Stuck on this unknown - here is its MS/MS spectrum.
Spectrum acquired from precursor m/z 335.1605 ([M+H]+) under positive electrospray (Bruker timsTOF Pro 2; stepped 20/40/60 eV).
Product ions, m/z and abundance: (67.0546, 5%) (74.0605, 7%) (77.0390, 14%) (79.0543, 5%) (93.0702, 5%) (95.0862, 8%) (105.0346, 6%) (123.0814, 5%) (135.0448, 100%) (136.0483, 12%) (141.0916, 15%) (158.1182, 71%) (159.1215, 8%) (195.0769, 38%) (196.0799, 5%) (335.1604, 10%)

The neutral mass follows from [M+H]+ as 335.1605 - 1.0073 = 334.1532 Da.
Entry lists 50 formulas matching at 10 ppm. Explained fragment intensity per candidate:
C10H22N8O3S -1.0 ppm, 94%
C17H22N2O5 +1.1 ppm, 94%
C15H24F2N2O2S +1.7 ppm, 94%
C11H23N6O4P +4.1 ppm, 96%
C10H19FN8O4 +5.7 ppm, 95%
Tied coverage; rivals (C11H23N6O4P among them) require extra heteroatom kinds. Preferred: C17H22N2O5, +1.1 ppm, RDBE 8.
So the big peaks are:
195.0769 C9H11N2O3+, loss of C8H12O2
158.1182 C8H16NO2+, loss of C9H7NO3
141.0916 C8H13O2+, loss of C9H10N2O3
135.0448 C8H7O2+, loss of C9H16N2O3; methylenedioxybenzyl or methoxybenzoyl
105.0346 C7H5O+, loss of C10H18N2O4
95.0862 C7H11+, loss of C10H12N2O5
93.0702 C7H9+, loss of C10H14N2O5
77.0390 C6H5+, loss of C11H18N2O5; phenyl
74.0605 C3H8NO+, loss of C14H15NO4
This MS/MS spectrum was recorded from c12ccc(CNC(=O)NC3CCOC4(CCOC4)C3)cc1OCO2, which has the formula C17H22N2O5.
